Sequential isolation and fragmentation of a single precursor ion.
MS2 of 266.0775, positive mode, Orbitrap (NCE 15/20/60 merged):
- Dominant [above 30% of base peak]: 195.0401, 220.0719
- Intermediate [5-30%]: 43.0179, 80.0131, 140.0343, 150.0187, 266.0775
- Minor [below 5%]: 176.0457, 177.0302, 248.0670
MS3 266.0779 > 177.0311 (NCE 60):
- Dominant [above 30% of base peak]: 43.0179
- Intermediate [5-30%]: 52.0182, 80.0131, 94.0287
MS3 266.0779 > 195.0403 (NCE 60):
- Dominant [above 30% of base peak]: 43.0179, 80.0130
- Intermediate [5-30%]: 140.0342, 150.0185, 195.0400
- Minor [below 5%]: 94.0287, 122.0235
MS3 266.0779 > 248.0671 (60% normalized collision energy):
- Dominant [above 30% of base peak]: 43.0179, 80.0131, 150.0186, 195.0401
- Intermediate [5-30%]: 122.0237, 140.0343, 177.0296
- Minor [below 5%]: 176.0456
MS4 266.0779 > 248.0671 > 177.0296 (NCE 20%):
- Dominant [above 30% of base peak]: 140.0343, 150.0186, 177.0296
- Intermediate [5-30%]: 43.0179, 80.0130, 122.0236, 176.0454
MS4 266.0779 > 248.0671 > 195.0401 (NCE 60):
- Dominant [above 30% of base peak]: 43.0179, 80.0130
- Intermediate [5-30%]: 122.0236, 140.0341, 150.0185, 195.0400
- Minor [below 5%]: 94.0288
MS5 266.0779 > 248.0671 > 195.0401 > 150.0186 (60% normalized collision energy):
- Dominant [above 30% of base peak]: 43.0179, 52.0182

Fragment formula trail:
C11H12N3O5+ -(H2O)-> C11H10N3O4+ -(C3H5NO)-> C8H5N2O3+
C11H12N3O5+ -(H2O)-> C11H10N3O4+ -(C3H3N)-> C8H7N2O4+ -(CH3NO)-> C7H4NO3+
1. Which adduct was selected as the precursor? [M+H]+
2. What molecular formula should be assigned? C11H11N3O5
3. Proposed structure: Cc1oc2nc[nH]c(=O)c2c1C(=O)NC(C)C(=O)O
